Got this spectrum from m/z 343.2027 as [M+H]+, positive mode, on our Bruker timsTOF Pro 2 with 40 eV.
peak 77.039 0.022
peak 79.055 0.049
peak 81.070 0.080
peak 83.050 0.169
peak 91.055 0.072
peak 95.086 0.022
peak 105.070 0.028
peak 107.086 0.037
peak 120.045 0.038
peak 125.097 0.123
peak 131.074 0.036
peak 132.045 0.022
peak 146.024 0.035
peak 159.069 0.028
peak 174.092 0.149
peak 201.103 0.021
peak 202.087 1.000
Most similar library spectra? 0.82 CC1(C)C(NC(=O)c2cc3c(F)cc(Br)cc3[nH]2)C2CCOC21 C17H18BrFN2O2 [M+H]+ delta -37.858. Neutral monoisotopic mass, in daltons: 342.1943. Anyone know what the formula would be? C20H26N2O3. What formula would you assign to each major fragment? 202.087 C12H12NO2+; 174.092 C11H12NO+; 125.097 C8H13O+; 120.045 C7H6NO+; 91.055 C7H7+; 83.050 C5H7O+; 81.070 C6H9+; 79.055 C6H7+. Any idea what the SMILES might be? CC1CC1C(=O)Nc1cccc(C(=O)NC2(C)CCOC2C2CC2)c1. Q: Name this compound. N-(2-cyclopropyl-3-methyloxolan-3-yl)-3-(2-methylcyclopropaneamido)benzamide.
